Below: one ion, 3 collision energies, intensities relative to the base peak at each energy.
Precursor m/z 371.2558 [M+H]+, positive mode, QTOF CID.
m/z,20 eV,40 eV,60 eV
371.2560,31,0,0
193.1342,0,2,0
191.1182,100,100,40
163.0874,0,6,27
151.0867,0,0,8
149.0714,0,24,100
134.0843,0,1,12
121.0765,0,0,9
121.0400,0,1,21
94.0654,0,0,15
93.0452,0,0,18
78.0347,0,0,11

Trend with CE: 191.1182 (C11H15N2O+) dominant early, 149.0714 (C8H9N2O+) dominant late.
{"fragments": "191.1182 C11H15N2O+, 163.0874 C9H11N2O+, 149.0714 C8H9N2O+, 134.0843 C8H10N2+, 121.0400 C6H5N2O+, 94.0654 C6H8N+, 93.0452 C5H5N2+, 78.0347 C5H4N+", "formula": "C20H30N6O", "smiles": "CCCN(CC)c1ccc(C(=O)N2CCC(c3n[nH]c(CC)n3)CC2)cn1"}
